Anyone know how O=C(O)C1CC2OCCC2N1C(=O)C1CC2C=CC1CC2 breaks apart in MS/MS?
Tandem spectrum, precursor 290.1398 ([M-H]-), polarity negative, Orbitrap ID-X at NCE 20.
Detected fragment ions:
156.0661 31 C7H10NO3-
216.1388 2 C14H18NO-
246.1494 3 C15H20NO2-
290.1393 100 C16H20NO4-
